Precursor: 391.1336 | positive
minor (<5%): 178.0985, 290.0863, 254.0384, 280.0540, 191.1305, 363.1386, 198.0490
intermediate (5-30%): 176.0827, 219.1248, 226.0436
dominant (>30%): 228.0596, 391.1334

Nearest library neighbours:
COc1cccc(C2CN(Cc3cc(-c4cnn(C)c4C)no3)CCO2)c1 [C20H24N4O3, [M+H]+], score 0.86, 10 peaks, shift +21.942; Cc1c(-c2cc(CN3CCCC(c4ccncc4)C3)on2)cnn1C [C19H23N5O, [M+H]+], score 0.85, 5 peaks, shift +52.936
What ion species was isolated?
[M+H]+
Candidate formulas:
C19H20ClFN4O2 (+1.1 ppm), C25H20F2S (+2.4 ppm), C17H24FO7P (+5.0 ppm), C9H24ClFN10S2 (-9.3 ppm); 151 CHNOPSFCl formulas within 10 ppm
Elemental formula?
C19H20ClFN4O2
Determine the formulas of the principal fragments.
280.0540 C14H12ClFNO2+, 228.0596 C11H12ClFNO+, 226.0436 C11H10ClFNO+
How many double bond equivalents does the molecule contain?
11
Suggested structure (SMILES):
C1C(c2ccc(F)c(Cl)c2)OCCN1Cc1cc(-c2cnn(C)c2C)no1
MS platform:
Bruker timsTOF Pro 2
Collision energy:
20 eV
CCS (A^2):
202.6
